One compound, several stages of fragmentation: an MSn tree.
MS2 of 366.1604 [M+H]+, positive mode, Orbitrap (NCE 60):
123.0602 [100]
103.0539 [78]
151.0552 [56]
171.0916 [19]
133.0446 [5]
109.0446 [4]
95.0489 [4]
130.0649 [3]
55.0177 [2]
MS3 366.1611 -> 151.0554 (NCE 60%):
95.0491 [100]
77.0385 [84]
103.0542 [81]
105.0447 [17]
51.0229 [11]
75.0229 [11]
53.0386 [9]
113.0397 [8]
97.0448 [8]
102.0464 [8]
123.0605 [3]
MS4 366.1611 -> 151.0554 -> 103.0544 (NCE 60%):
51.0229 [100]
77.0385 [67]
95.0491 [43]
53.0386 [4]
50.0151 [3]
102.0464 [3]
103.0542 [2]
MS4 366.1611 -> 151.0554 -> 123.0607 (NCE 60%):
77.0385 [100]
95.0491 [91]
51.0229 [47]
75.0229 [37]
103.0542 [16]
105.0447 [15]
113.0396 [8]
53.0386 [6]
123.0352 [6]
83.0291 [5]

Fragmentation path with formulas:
C21H21FN3O2+ -(C12H13N3O)-> C9H8FO+ -(CHFO)-> C8H7+
C21H21FN3O2+ -(C12H13N3O)-> C9H8FO+ -(CO)-> C8H8F+
1. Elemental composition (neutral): C21H20FN3O2
2. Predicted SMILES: Cc1nn(CC(=O)NC2CCOc3ccc(F)cc32)cc1-c1ccccc1
